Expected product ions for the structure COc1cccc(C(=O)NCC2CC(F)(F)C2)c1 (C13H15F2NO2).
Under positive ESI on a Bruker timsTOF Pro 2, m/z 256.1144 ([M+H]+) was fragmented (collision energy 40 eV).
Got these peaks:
**30-100%** 135.045 [C8H7O2+]	107.050	85.045 [C5H6F+]	77.039
**5-30%** 109.065	94.042 [C6H6O+]	92.026 [C6H4O+]	79.054 [C6H7+]
**0-5%** 134.061
Ion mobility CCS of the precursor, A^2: 156.0
